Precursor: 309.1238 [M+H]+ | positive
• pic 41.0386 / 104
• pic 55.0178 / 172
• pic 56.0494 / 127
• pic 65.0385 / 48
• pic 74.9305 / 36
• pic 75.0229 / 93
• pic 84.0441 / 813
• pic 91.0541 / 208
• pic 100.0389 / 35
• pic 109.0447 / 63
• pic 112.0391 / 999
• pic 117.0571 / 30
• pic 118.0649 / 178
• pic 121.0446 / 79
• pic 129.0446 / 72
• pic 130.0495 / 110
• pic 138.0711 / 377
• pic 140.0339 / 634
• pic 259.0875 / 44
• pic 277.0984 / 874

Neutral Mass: 308.1172
Formula: C15H17FN2O4
Fragments: 277.0984 C14H14FN2O3+; 112.0391 C5H6NO2+; 84.0441 C4H6NO+
Smiles: C1(=O)CCC(=O)N1CC(=O)NCC(OC)c1cccc(F)c1
Instrument: Orbitrap ID-X, MSn scans merged into one pseudo-MS2
Collision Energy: NCE 15/20/40/60 merged
